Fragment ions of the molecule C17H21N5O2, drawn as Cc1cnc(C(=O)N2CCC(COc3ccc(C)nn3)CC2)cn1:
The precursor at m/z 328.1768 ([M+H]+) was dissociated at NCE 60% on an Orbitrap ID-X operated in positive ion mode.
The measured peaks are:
# intense [>30%]
111.055 [C5H7N2O+]
# moderate [5-30%]
66.034 [C4H4N+]; 139.050
# faint [<5%]
81.070 [C6H9+]; 93.044 [C5H5N2+]; 98.096 [C6H12N+]; 218.129 [C12H16N3O+]
